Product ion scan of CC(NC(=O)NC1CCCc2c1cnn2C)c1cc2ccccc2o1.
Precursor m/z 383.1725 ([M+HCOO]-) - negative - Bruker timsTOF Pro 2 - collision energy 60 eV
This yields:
m/z 160.0765 <0.31> [C10H10NO-] / 133.0666 <0.07> [C9H9O-] / 119.0496 <1.00> [C8H7O-] / 117.0339 <0.30> [C8H5O-].
CCS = 211.8
